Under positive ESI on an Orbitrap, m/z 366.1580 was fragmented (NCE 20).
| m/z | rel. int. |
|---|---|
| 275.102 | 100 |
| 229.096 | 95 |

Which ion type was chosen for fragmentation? [M]+. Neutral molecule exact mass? 366.1580. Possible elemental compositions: C15H28Cl2N4O2 (-1.0 ppm), C14H19F5N6 (-1.6 ppm), C21H22N2O4 (+1.6 ppm), C13H23F5N2O4 (+2.0 ppm), C11H20F6N6O (-4.7 ppm); 38 CHNOPSFCl formulas within 5 ppm. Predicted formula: C21H22N2O4. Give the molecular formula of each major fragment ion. 275.102 C14H15N2O4+, 229.096 C13H13N2O2+. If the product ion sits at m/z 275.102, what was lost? C7H7. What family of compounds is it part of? Amino acids, peptides, and analogues. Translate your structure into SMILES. CC(NC(=O)CCn1ccc2ccc(OCc3ccccc3)cc21)C(=O)O.
